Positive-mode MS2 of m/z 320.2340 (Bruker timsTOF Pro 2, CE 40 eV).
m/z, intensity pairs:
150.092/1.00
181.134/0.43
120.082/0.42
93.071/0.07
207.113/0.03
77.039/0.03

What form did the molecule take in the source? [M+H]+
Neutral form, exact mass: 319.2260
What's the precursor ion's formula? C18H30N3O2+
What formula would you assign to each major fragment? 181.134 C10H17N2O+; 150.092 C9H12NO+; 120.082 C8H10N+
Fragment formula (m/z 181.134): C10H17N2O+
Seeing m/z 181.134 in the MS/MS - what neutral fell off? C8H13NO
Formula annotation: C18H29N3O2
Unsaturation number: 6
Substructure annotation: methoxy, urea, pyridine
What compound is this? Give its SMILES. N(C(=O)N(C)Cc1ncc(C)c(OC)c1C)C1CCCCCC1
